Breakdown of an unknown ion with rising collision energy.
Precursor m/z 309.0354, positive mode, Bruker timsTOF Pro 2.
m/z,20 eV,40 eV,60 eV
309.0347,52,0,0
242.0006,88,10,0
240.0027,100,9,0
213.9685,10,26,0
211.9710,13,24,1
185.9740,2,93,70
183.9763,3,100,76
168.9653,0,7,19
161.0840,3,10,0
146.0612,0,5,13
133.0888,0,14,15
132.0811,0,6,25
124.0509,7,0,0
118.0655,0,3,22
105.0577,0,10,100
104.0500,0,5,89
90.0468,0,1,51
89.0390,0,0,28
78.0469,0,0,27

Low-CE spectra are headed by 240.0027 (C10H11BrNO+); high-CE spectra are headed by 105.0577 (C7H7N+).
adduct: [M+H]+
fragments: 240.0027 C10H11BrNO+, 211.9710 C8H7BrNO+, 183.9763 C7H7BrN+, 168.9653 C7H6Br+, 146.0612 C9H8NO+, 133.0888 C9H11N+, 132.0811 C9H10N+, 118.0655 C8H8N+
formula: C12H13BrN4O
smiles: Cc1cc(NC(=O)CCn2cncn2)ccc1Br
